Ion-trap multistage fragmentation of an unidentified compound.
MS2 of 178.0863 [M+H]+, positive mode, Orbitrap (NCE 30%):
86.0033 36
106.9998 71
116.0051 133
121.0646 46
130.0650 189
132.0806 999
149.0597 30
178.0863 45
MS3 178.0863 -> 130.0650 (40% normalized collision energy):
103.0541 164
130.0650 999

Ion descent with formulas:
C10H12NO2+ -(CH4O2)-> C9H8N+
1. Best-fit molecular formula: C10H11NO2
2. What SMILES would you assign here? O=C(O)C1CNCc2ccccc21
